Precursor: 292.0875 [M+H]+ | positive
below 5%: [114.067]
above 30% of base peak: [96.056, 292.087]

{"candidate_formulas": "C12H13N5O2S (+4.2 ppm), C7H14ClN9S (+7.2 ppm), C9H11F2N5O4 (+7.9 ppm), C17H13N3S (-9.6 ppm), C11H12F3N3O3 (-9.8 ppm); 45 CHNOPSFCl formulas within 10 ppm", "formula": "C12H13N5O2S", "groups": "nitrile, sulfonamide, benzene ring", "smiles": "Cc1n[nH]c(CN(C)S(=O)(=O)c2cccc(C#N)c2)n1", "name": "3-cyano-N-methyl-N-[(3-methyl-1H-1,2,4-triazol-5-yl)methyl]benzene-1-sulfonamide", "instrument": "Bruker timsTOF Pro 2", "collision_energy": "20 eV"}
